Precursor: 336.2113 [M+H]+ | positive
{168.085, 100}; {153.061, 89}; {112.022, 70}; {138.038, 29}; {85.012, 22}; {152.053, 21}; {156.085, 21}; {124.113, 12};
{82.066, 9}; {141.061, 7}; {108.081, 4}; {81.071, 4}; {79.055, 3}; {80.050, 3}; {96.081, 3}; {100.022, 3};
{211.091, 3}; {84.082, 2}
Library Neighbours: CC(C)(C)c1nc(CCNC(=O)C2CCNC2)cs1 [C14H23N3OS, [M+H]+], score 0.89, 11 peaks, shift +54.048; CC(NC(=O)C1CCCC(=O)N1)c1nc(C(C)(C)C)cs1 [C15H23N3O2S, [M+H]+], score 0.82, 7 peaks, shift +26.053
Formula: C18H29N3OS
Fragments: 168.085 C9H14NS+, 156.085 C8H14NS+, 153.061 C8H11NS+, 152.053 C8H10NS+, 138.038 C7H8NS+, 124.113 C8H14N+, 112.022 C5H6NS+, 82.066 C5H8N+
Smiles: CC(C)(C)c1nc(CCNC(=O)C2CCCNC2C2CC2)cs1
Instrument: Bruker timsTOF Pro 2
Collision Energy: 60 eV
Ccs: 184.2
